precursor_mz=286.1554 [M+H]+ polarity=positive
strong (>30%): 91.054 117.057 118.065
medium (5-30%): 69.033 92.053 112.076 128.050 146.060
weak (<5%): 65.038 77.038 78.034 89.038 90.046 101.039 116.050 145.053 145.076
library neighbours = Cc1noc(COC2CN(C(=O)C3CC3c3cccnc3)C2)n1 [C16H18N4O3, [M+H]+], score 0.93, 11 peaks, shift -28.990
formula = C16H19N3O2
smiles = O=C(C1CC1)N1CCN(C(=O)C2CC2c2cccnc2)C1
instrument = Bruker timsTOF Pro 2
collision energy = 60 eV
ccs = 167.3
